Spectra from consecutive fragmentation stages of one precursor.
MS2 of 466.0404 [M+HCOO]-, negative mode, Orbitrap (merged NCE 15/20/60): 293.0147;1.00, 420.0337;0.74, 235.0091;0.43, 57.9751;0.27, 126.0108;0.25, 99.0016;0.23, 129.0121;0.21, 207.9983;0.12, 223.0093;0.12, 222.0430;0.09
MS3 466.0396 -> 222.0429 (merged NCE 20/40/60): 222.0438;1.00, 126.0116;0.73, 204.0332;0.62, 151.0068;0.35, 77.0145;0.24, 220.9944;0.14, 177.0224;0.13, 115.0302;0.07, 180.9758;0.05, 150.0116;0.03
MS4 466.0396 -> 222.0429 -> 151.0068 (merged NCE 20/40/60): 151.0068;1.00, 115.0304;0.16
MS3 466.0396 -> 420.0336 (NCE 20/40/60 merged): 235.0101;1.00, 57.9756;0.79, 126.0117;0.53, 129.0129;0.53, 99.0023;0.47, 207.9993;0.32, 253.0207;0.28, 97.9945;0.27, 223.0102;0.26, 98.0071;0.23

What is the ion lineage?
C20H18Cl2N3O4S- -(CH2O2)-> C19H16Cl2N3O2S-
{"formula": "C19H17Cl2N3O2S", "smiles": "O=C(CSc1ncc(CO)n1Cc1ccc(Cl)cc1)Nc1cccc(Cl)c1"}
